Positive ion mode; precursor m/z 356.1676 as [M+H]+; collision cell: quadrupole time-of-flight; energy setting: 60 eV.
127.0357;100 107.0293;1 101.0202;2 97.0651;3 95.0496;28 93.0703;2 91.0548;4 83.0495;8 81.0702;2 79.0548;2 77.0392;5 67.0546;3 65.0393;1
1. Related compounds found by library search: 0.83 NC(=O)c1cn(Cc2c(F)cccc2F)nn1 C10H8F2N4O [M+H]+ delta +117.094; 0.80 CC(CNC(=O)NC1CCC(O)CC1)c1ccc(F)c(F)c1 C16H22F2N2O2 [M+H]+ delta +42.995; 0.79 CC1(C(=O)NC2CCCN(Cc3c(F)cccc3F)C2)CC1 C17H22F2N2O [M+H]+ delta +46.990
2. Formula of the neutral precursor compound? C18H23F2NO4
3. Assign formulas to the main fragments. 127.0357 C7H5F2+, 97.0651 C6H9O+, 95.0496 C6H7O+, 91.0548 C7H7+, 83.0495 C5H7O+
4. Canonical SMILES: C1(C(CNC(=O)CCCc2c(F)cccc2F)C(=O)O)CCOCC1
